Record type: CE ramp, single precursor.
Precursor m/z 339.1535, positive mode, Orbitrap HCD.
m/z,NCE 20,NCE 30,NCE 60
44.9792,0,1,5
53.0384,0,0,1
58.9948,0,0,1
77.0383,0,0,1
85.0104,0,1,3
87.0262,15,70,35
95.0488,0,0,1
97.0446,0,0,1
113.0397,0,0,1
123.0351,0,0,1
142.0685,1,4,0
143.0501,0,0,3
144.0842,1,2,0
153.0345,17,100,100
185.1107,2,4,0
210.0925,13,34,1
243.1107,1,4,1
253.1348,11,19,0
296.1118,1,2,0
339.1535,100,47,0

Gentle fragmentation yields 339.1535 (C17H24FN2O2S+) as the main ion, while stronger fragmentation makes 153.0345 (C8H6FO2+) the main ion.
Adduct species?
[M+H]+
Deduce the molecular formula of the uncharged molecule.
C17H23FN2O2S
In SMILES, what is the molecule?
COc1ccc(C(=O)N2CCCN(C3CCSC3)CC2)cc1F
